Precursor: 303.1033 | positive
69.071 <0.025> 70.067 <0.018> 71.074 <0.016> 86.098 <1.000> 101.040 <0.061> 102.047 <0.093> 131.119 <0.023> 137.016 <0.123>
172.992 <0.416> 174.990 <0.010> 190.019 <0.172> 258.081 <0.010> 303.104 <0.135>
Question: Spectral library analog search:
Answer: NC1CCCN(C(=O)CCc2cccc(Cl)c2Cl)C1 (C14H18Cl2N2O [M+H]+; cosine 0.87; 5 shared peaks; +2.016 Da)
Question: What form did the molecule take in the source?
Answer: [M+H]+
Question: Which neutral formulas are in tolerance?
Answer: C8H17F2N4O4P (+1.6 ppm), C14H20Cl2N2O (+2.5 ppm), C11H16FN4O3P (+5.4 ppm), C20H14O3 (+5.7 ppm); 55 CHNOPSFCl formulas within 10 ppm
Question: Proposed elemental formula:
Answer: C14H20Cl2N2O
Question: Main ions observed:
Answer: 190.019 C8H10Cl2N+; 172.992 C8H7Cl2+; 137.016 C8H6Cl+; 102.047 C8H6+; 101.040 C8H5+; 86.098 C5H12N+
Question: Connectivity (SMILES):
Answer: CC(NC(=O)C(N)C(C)(C)C)c1cccc(Cl)c1Cl
Question: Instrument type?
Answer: Bruker timsTOF Pro 2
Question: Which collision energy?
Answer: 20/40/60 eV combined
Question: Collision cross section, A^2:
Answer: 172.2
